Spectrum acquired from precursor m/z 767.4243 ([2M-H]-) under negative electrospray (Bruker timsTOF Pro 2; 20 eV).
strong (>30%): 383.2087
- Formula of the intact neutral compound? C21H28N4O3
- Write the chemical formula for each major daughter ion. 383.2087 C21H27N4O3-
